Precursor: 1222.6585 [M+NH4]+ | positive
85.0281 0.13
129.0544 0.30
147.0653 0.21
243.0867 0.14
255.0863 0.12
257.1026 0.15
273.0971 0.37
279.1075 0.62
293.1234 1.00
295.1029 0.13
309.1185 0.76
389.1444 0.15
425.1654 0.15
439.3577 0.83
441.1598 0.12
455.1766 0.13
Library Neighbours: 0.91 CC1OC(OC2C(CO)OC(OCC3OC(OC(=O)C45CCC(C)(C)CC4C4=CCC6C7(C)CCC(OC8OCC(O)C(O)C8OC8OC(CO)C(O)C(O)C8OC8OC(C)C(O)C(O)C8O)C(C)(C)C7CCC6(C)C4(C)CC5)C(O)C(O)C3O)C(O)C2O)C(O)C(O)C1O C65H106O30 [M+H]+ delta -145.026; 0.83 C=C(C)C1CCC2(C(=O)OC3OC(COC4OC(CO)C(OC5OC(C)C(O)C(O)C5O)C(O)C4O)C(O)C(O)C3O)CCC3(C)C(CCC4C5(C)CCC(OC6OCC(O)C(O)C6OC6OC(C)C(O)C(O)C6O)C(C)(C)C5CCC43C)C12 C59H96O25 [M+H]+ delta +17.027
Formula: C59H96O25
Fragments: 309.1185 C12H21O9+; 293.1234 C12H21O8+; 279.1075 C11H19O8+; 273.0971 C12H17O7+; 129.0544 C6H9O3+
Class: Lipids and lipid-like molecules > Prenol lipids > Terpene glycosides
Groups: ester, alcohol, glycoside
Smiles: CC1OC(OC2C(CO)OC(OC(=O)C34CCC(C)(C)CC3C3=CCC5C6(C)CCC(OC7OCC(O)C(O)C7OC7OC(CO)C(O)C(O)C7OC7OC(C)C(O)C(O)C7O)C(C)(C)C6CCC5(C)C3(C)CC4)C(O)C2O)C(O)C(O)C1O
Instrument: Orbitrap ID-X
Collision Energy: NCE 15
